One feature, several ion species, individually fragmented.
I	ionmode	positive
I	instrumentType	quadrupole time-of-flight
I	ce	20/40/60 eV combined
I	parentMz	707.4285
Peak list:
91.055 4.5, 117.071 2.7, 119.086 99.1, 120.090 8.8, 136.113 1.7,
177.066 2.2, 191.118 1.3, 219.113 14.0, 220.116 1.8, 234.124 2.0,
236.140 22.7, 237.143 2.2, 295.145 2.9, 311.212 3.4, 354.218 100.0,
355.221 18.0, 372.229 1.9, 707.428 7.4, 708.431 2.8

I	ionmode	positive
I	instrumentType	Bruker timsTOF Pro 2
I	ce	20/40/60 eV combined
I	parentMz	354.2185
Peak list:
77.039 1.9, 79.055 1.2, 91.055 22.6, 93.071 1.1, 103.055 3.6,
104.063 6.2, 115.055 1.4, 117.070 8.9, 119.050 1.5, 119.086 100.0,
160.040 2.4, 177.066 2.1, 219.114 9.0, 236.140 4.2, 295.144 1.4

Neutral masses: 353.2106 from 707.4285 as [2M+H]+, 353.2112 from 354.2185 as [M+H]+.
What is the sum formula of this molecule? C21H27N3O2. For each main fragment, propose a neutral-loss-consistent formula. from the [M+H]+ precursor, 219.114 C12H15N2O2+, 119.086 C9H11+, 117.070 C9H9+, 104.063 C8H8+, 91.055 C7H7+. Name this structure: 3-[({[(4-ethylphenyl)methyl]carbamoyl}amino)methyl]-N-propylbenzamide. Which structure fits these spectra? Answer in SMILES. CCCNC(=O)c1cccc(CNC(=O)NCc2ccc(CC)cc2)c1.
